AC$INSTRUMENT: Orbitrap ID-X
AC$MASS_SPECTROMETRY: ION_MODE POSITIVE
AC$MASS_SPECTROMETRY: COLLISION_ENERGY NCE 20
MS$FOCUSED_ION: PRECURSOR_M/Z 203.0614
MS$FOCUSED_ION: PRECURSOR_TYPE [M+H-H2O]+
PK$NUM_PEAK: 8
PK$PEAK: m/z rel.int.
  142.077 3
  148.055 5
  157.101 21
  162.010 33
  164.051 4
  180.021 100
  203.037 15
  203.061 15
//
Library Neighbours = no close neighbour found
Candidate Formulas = C11H9FN2O2 (-0.5 ppm), C6H10ClFN6 (+3.4 ppm), C13H13ClO (-3.7 ppm); 7 CHNOPSFCl formulas within 5 ppm
Formula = C11H9FN2O2
Rdbe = 8
Smiles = Cc1cn(-c2ccc(F)cc2)nc1C(=O)O
